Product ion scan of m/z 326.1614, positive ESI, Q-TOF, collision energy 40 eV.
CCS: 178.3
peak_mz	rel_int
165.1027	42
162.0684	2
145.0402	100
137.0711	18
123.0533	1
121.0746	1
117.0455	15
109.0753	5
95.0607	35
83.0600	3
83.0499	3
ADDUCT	[M+H]+
FORMULA	C17H19N5O2
SMILES	Cn1cc(C2OCCCC2NC(=O)c2cccc3[nH]cnc23)cn1
